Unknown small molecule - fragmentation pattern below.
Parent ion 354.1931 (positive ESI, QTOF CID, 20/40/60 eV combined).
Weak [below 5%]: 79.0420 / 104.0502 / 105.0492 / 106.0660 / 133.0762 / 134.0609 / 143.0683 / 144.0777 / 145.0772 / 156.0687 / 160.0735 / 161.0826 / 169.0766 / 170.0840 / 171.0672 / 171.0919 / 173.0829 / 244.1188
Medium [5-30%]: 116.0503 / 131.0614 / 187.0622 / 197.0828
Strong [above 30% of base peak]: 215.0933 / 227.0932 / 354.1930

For [M+H]+ the neutral molecule weighs 354.1931 - 1.0073 = 353.1858.
With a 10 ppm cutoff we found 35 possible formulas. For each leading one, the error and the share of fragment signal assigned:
C19H23N5O2 +1.8 ppm, 96%
C11H27N7O4S +3.7 ppm, 83%
C18H27NO6 +5.6 ppm, 83%
C17H22F3N5 +8.8 ppm, 86%
m/z 134.0609 fits C8H8NO+ from C19H23N5O2 but has no sub-formula in C17H22F3N5.
Fragment-based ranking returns C19H23N5O2; error = +1.8 ppm, RDBE = 11.
Assigned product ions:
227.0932 C12H11N4O+, loss of C7H13NO
215.0933 C11H11N4O+, loss of C8H13NO
197.0828 C11H9N4+, loss of C8H15NO2
187.0622 C9H7N4O+, loss of C10H17NO
79.0420 C5H5N+, loss of C14H19N4O2
With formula C19H23N5O2, the structure that explains the spectrum is O=C(Nc1cc(-c2ccncc2)n[nH]1)C1CN(C(=O)C2CCCCC2)C1.
